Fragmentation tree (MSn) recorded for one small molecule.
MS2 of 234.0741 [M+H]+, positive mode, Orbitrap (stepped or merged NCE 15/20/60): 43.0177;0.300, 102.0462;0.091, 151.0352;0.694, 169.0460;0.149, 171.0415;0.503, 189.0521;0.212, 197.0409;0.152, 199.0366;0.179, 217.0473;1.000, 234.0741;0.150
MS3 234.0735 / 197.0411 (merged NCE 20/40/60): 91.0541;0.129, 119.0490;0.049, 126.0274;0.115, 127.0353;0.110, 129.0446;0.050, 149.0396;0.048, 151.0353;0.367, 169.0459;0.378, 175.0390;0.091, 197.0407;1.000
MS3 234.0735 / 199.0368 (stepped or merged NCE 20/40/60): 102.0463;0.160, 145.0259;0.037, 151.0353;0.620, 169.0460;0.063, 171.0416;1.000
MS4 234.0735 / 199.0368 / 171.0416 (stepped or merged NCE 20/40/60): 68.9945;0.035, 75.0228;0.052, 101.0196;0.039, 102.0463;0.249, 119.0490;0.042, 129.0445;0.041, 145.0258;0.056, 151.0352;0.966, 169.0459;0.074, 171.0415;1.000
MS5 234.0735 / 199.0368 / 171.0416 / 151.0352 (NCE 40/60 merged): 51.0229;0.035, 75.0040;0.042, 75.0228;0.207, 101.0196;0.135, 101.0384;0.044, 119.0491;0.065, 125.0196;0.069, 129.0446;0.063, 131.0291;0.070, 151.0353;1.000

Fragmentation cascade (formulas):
C10H11F3NO2+, minus FH4N gives C10H7F2O2+
C10H11F3NO2+, minus H5NO gives C10H6F3O+, minus CO gives C9H6F3+, minus FH gives C9H5F2+
{"formula": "C10H10F3NO2", "smiles": "CC(N)(C(=O)O)c1cccc(C(F)(F)F)c1"}
